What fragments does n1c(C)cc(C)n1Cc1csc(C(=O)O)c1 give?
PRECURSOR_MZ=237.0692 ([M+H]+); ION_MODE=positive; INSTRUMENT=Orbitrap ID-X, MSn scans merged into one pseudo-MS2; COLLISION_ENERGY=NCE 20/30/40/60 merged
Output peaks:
abundant (30-100%): [97.0106 [C5H5S+], 141.0005 [C6H5O2S+]]
less abundant (5-30%): [44.9794, 53.0386, 68.9793, 237.0692 [C11H13N2O2S+]]
low abundance (0-5%): [70.9949, 77.0021, 94.9950 [C5H3S+], 122.9899 [C6H3OS+]]
